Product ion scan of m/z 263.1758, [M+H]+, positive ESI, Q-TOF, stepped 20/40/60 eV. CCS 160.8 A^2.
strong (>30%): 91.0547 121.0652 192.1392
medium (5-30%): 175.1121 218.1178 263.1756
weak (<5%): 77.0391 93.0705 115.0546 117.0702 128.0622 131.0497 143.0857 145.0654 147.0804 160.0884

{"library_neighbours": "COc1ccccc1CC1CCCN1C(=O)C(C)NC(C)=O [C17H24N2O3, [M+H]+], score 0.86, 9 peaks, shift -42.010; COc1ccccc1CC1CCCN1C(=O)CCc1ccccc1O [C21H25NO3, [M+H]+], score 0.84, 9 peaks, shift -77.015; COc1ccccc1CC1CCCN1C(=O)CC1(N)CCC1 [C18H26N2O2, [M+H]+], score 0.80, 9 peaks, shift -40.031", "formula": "C15H22N2O2", "precursor_ion": "C15H23N2O2+", "fragments": "192.1392 C12H18NO+, 121.0652 C8H9O+, 91.0547 C7H7+", "smiles": "CCNC(=O)N1CCCC1Cc1ccccc1OC", "name": "N-ethyl-2-[(2-methoxyphenyl)methyl]pyrrolidine-1-carboxamide"}
